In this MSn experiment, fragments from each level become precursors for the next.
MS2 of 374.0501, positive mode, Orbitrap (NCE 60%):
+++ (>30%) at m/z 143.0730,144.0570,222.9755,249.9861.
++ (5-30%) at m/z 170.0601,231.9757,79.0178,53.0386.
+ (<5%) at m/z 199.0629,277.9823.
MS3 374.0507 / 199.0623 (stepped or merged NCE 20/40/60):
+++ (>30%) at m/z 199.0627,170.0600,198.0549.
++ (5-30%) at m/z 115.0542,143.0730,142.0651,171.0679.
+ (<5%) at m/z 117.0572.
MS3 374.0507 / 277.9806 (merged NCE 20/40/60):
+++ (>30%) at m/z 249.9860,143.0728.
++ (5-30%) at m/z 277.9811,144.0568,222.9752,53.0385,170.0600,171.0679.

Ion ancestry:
C17H17BrN3O2+, minus C5H8BrN2 gives C12H9NO2+
C17H17BrN3O2+, minus C5H8N2 gives C12H9BrNO2+
Q: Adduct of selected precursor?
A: [M+H]+
Q: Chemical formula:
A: C17H16BrN3O2
Q: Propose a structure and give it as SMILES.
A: C(=O)(Nc1cccc(Br)c1)c1ccc(Cn2nc(C)cc2C)o1
